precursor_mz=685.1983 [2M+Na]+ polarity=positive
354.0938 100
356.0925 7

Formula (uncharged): C18H18FNO2S. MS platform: Bruker timsTOF Pro 2. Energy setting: 20 eV. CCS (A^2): 261.8.
